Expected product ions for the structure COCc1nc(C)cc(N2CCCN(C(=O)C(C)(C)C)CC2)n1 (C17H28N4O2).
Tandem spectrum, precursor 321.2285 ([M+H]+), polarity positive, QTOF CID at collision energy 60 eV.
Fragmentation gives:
medium (5-30%): 80.0505 [C5H6N+]
large (above 30% of base peak): 93.0454 [C5H5N2+] / 107.0614 [C6H7N2+] / 134.0718 [C7H8N3+] / 148.0876 [C8H10N3+] / 162.1035 [C9H12N3+] / 166.0982 [C8H12N3O+] / 180.1139 [C9H14N3O+]
Ion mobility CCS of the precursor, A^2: 177.4
